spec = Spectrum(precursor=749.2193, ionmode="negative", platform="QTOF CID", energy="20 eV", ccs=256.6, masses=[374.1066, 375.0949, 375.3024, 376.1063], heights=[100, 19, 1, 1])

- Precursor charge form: [2M-H]-
- Mass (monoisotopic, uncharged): 375.1140
- Assigned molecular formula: C19H21NO5S
